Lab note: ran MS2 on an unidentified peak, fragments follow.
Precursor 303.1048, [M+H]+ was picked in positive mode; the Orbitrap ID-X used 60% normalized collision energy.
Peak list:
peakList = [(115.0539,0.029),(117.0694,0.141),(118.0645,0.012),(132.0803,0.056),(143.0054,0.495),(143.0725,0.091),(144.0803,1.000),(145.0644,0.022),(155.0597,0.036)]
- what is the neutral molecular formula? C17H16ClFN2
- Putative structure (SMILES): Fc1cccc(Cl)c1CNCCc1c[nH]c2ccccc12
